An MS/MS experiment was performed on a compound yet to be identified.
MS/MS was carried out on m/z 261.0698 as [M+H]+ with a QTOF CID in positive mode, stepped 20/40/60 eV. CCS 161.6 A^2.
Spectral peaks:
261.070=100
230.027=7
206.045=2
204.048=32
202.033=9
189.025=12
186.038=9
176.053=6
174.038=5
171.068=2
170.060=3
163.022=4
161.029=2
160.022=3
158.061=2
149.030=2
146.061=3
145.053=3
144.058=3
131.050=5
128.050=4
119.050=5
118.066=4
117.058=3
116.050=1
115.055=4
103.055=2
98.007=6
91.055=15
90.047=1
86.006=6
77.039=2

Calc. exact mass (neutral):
260.0619
Write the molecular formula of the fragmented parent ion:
C13H13N2O2S+
Annotated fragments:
204.048 C11H10NOS+, 186.038 C11H8NS+, 91.055 C7H7+
m/z 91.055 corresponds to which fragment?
C7H7+
What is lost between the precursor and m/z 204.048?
C2H3NO
Motif-indicating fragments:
91.055 = benzyl/tropylium
What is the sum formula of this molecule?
C13H12N2O2S
rdbe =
9
Which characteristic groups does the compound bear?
amide; phenol; benzene ring; thiazole
Structure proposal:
CNC(=O)c1cnc(C=Cc2ccc(O)cc2)s1
